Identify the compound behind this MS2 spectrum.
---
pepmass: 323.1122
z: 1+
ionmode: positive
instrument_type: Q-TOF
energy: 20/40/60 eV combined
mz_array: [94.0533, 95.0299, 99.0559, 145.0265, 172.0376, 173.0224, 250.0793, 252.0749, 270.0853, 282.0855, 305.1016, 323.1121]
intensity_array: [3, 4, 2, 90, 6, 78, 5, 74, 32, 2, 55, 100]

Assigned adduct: [M+H]+. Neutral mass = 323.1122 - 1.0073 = 322.1049 Da.
Accurate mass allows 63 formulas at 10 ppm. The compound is C15H13F3N4O (+2.4 ppm, 10 rings plus double bonds).
Annotated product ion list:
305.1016 C15H12F3N4+, loss of water (H2O)
270.0853 C12H11F3N3O+, loss of C3H3N
252.0749 C12H9F3N3+, loss of C3H5NO
173.0224 C8H4F3O+, loss of C7H10N4
145.0265 C7H4F3+, loss of C8H10N4O
Annotated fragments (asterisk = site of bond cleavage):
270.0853 *n1nc(NC(=O)c2cccc(C(F)(F)F)c2)cc1C
173.0224 *C(=O)c1cccc(C(F)(F)F)c1
145.0265 *c1cccc(C(F)(F)F)c1
The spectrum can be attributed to N-[1-(2-cyanoethyl)-5-methyl-1H-pyrazol-3-yl]-3-(trifluoromethyl)benzamide, C15H13F3N4O, Cc1cc(NC(=O)c2cccc(C(F)(F)F)c2)nn1CCC#N.
